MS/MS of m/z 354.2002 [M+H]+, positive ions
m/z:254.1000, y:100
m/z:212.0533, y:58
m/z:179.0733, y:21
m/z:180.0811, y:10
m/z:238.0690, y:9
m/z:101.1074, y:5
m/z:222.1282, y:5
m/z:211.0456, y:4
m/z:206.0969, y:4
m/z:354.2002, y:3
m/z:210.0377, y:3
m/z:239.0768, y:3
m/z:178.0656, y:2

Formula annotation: C21H27N3S. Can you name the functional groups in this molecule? tertiary amine; benzene ring; pyridine; piperazine. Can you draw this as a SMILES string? CC(C)c1ccc2c(c1)C(N1CCN(C)CC1)Cc1cccnc1S2. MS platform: Orbitrap ID-X. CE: stepped or merged NCE 20/30/60.
